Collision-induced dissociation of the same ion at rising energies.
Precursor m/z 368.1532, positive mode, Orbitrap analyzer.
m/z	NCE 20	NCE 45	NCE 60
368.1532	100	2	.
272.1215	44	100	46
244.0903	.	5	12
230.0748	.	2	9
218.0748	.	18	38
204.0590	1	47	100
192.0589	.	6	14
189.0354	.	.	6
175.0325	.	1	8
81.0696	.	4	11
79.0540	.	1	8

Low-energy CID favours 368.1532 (C19H22N5OS+), whereas high-energy CID favours 204.0590 (C10H10N3S+).
1. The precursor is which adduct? [M+H]+
2. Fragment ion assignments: 272.1215 C15H18N3S+, 244.0903 C13H14N3S+, 218.0748 C11H12N3S+, 204.0590 C10H10N3S+, 192.0589 C9H10N3S+, 81.0696 C6H9+
3. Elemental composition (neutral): C19H21N5OS
4. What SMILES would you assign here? c1cnc(OCC2CCN(c3ncnc4sc5c(c34)CCC5)CC2)cn1
